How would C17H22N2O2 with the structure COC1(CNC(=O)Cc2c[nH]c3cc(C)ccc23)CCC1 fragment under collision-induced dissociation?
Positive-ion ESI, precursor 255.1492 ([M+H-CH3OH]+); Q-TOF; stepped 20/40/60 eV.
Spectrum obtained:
144.0814	999
84.0812	164
255.1494	155
143.0736	121
115.0549	84
91.0547	61
142.0656	54
129.0579	31
